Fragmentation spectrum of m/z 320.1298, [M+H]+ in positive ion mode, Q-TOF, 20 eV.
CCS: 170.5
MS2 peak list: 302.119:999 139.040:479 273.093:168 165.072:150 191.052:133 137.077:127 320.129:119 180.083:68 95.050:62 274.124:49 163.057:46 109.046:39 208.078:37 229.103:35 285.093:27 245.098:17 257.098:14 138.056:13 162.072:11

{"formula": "C17H18FNO4", "groups": "carboxylic acid, amide, benzene ring, furan, aryl fluoride", "name": "5-({2-[(3-fluorophenyl)methyl]propanamido}methyl)-3-methylfuran-2-carboxylic acid", "smiles": "Cc1cc(CNC(=O)C(C)Cc2cccc(F)c2)oc1C(=O)O"}
